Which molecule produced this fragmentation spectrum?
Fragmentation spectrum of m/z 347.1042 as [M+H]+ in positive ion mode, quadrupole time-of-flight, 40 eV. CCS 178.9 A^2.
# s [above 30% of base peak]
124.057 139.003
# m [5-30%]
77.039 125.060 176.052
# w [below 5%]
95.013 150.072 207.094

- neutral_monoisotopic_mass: 346.0965
- Identify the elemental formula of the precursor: C17H16FN2O5+
- Product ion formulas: 207.094 C11H12FN2O+, 176.052 C10H7FNO+, 124.057 C7H7FN+
- Which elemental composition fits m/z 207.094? C11H12FN2O+
- Formula: C17H15FN2O5
- List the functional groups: carboxylic acid, amide, lactam, benzene ring, furan, aryl fluoride
- Annotation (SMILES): C(=O)(O)c1ccc(C(=O)N(C)C2CCN(c3ccccc3F)C2=O)o1
- Chemical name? 5-{[1-(2-fluorophenyl)-2-oxopyrrolidin-3-yl](methyl)carbamoyl}furan-2-carboxylic acid
